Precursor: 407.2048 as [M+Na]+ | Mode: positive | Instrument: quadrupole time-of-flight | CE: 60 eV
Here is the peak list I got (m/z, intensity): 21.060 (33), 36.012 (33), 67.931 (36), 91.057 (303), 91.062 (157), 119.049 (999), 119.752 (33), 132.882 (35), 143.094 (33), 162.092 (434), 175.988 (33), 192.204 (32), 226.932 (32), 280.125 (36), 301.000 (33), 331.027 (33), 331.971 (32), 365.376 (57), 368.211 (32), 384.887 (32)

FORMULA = C21H28N4O3
SMILES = CN(C)C(=O)c1cccc(CN2CCCCC2c2nnc(C3CCCO3)o2)c1
